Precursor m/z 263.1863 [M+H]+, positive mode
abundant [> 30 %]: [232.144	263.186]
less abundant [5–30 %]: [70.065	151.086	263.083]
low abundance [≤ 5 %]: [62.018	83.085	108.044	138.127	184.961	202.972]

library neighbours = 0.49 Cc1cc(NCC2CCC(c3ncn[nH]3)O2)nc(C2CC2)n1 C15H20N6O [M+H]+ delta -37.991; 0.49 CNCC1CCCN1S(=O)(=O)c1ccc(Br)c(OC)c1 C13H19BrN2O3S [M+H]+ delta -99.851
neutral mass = 262.1794
formula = C14H22N4O
fragments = 232.144 C13H18N3O+; 83.085 C6H11+; 70.065 C4H8N+
neutral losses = CH5N (methylamine) to 232.144
smiles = CNC(=O)Nc1cnc(N2CCCCC2C)c(C)c1
instrument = Orbitrap ID-X
collision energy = 20% (normalized)
